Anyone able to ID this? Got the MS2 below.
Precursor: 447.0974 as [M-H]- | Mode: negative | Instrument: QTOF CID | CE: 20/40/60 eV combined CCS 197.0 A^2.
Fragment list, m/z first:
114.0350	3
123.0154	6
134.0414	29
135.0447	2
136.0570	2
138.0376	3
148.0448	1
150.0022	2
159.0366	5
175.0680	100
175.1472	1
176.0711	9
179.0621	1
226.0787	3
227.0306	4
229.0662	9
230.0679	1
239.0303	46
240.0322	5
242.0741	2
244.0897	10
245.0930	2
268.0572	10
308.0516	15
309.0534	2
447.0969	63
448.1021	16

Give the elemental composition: C20H21FN4O3S2. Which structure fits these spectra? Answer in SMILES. CSc1ccccc1NC(=O)CN(C)S(=O)(=O)c1cnn(-c2ccc(F)cc2)c1C.
